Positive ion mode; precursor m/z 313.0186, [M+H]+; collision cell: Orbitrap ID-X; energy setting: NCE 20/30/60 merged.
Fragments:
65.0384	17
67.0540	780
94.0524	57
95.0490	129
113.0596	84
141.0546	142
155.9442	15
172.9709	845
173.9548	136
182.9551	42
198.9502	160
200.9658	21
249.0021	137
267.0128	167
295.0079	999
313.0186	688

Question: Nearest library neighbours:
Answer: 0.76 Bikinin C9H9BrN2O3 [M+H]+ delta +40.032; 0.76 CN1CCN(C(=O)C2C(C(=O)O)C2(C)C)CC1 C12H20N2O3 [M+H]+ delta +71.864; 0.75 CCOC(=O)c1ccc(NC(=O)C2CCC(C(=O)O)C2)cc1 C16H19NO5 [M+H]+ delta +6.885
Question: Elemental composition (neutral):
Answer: C12H13BrN2O3
Question: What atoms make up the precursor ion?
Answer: C12H14BrN2O3+
Question: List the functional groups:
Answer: carboxylic acid; amide; pyridine; aryl bromide
Question: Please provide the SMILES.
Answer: O=C(O)C1CCC(C(=O)Nc2ccc(Br)cn2)C1
